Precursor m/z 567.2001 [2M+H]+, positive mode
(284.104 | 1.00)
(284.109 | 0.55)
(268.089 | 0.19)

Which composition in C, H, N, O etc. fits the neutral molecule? C14H18ClNO3
Instrument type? Bruker timsTOF Pro 2
Collision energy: 20 eV
Collision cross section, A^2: 219.9
